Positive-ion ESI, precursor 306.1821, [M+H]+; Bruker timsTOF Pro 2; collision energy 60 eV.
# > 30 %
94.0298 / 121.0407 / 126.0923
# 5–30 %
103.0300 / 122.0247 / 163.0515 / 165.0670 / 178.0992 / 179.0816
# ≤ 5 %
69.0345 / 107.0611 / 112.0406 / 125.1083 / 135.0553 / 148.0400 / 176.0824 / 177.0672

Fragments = 179.0816 C9H11N2O2+; 178.0992 C9H12N3O+; 165.0670 C8H9N2O2+; 126.0923 C7H12NO+; 122.0247 C6H4NO2+; 121.0407 C6H5N2O+; 103.0300 C6H3N2+; 94.0298 C5H4NO+
Formula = C16H23N3O3
Rdbe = 7
Smiles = CC(C)Oc1cccc(C(=O)N2CCN(C)C(=O)C2(C)C)n1
Name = 1,3,3-trimethyl-4-[6-(propan-2-yloxy)pyridine-2-carbonyl]piperazin-2-one
